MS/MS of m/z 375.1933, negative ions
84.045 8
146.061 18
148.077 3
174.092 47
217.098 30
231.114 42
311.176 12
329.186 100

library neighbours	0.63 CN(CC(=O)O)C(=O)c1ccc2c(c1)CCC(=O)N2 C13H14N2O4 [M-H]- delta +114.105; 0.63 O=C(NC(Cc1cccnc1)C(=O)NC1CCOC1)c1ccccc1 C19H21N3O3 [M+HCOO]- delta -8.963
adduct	[M+HCOO]-
neutral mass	330.1943
candidate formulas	C12H26N8OS (+0.2 ppm), C14H29F3N2OS (-0.5 ppm), C19H26N2O3 (+2.3 ppm); 26 CHNOPSFCl formulas within 10 ppm
formula	C19H26N2O3
precursor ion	C20H27N2O5-
smiles	O=C(NCC1(O)CCCCC1)c1cccc(CN2CCCC2=O)c1
name	N-[(1-hydroxycyclohexyl)methyl]-3-[(2-oxopyrrolidin-1-yl)methyl]benzamide
instrument	Bruker timsTOF Pro 2
collision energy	40 eV
ccs	194.7
